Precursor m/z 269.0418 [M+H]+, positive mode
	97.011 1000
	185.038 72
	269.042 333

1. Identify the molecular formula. C11H12N2O2S2
2. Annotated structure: COC(=O)c1sc(NCc2ccsc2)nc1C
3. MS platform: Orbitrap ID-X
4. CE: 20% (normalized)
